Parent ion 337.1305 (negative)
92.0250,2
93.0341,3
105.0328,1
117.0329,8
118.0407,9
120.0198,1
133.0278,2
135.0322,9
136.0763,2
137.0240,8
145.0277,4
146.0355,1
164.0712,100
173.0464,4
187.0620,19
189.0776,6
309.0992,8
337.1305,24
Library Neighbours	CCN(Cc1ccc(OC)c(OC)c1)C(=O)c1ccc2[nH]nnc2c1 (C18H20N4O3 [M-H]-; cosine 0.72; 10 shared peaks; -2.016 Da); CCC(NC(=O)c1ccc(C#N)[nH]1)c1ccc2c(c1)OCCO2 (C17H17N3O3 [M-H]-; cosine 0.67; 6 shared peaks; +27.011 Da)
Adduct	[M-H]-
Formula	C18H18N4O3
Neutral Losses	C2H4 (ethylene) to 309.0992
Rdbe	12
Smiles	CCN(Cc1ccc2c(c1)OCCO2)C(=O)c1cnc2nc[nH]c2c1
Instrument	Orbitrap ID-X
Collision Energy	45% (normalized)
